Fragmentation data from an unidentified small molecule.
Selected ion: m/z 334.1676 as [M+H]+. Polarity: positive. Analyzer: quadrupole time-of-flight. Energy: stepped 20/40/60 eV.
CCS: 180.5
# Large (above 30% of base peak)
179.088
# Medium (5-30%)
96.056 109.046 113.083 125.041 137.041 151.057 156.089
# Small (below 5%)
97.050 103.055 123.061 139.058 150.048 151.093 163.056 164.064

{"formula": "C16H20FN5O2", "name": "1-(7-fluoro-2,2-dimethyl-3,4-dihydro-2H-1-benzopyran-4-yl)-3-[(1-methyl-1H-1,2,4-triazol-3-yl)methyl]urea", "smiles": "Cn1cnc(CNC(=O)NC2CC(C)(C)Oc3cc(F)ccc32)n1"}
